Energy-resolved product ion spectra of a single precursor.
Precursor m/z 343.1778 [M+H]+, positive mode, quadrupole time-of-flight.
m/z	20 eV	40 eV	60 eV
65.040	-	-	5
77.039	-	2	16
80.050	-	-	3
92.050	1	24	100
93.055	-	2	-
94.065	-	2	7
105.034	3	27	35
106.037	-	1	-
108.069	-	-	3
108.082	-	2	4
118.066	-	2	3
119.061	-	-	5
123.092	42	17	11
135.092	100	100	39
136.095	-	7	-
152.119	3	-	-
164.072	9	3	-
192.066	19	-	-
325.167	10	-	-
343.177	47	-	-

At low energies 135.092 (C8H11N2+) dominates the spectrum; 92.050 (C6H6N+) does so at high energies.
Q: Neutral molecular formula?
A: C18H22N4O3
Q: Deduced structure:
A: CN(C)c1ncccc1CNC(=O)C(CO)NC(=O)c1ccccc1
